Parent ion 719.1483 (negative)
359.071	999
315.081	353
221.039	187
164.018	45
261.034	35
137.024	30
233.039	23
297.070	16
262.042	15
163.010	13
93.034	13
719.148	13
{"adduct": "[2M-H]-", "formula": "C17H16N2O5S", "fragments": "359.071 C17H15N2O5S-; 221.039 C10H9N2O2S-; 164.018 C8H6NOS-", "groups": "carboxylic acid, amide, lactam, thioether, benzene ring, furan", "smiles": "Cc1oc(CN(C)C(=O)c2ccc3c(c2)NC(=O)CS3)cc1C(=O)O", "instrument": "Bruker timsTOF Pro 2", "collision_energy": "20/40/60 eV combined", "ccs": "266.8"}
